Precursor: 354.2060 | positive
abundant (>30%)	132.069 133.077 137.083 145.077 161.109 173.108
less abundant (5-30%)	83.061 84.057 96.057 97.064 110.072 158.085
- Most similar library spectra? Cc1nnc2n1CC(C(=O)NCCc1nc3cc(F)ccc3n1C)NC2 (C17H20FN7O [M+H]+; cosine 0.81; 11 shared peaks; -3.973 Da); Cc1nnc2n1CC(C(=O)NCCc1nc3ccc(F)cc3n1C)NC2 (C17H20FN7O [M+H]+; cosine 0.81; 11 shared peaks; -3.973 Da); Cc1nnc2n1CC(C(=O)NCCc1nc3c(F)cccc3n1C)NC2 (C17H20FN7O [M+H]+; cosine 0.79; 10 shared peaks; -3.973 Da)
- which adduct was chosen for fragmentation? [M+H]+
- What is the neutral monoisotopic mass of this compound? 353.1964
- What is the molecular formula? C18H23N7O
- Write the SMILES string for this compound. CCn1c(CCNC(=O)C2Cn3c(C)nnc3CN2)nc2ccccc21
- Title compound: N-[2-(1-ethyl-1H-1,3-benzodiazol-2-yl)ethyl]-3-methyl-5H,6H,7H,8H-[1,2,4]triazolo[4,3-a]pyrazine-6-carboxamide
- Instrument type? Bruker timsTOF Pro 2
- Which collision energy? 60 eV
- Collision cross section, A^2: 177.7
